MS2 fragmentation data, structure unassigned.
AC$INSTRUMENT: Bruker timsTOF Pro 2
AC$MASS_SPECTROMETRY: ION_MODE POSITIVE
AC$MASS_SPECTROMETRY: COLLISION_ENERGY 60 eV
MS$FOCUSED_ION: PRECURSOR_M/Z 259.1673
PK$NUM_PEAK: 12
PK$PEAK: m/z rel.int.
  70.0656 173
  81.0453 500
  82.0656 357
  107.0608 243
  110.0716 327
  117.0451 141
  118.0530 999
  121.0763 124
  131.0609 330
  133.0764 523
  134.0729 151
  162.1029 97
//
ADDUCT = [M+H]+
FORMULA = C13H18N6
NAME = 2-{1-[(5-ethyl-1H-1,2,4-triazol-3-yl)methyl]pyrrolidin-2-yl}pyrimidine
SMILES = CCc1nc(CN2CCCC2c2ncccn2)n[nH]1
